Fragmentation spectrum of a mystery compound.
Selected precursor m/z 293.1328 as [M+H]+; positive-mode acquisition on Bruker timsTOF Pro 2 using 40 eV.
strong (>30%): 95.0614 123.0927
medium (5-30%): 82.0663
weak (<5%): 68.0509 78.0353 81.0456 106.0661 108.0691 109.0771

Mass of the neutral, [M+H]+ basis: 293.1328 - 1.0073 = 292.1255 Da
Of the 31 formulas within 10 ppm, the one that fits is C15H20N2O2S (+3.3 ppm, RDBE 7).
Product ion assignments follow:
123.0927 C7H11N2+, loss of C8H10O2S
109.0771 C6H9N2+, loss of C9H12O2S
95.0614 C5H7N2+, loss of C10H14O2S
Fragment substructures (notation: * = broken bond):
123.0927 *CCc1cnn(CC)c1
109.0771 *Cc1cnn(CC)c1
95.0614 *c1cnn(CC)c1
Match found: C15H20N2O2S / CCn1cc(CCS(=O)(=O)c2ccc(C)c(C)c2)cn1
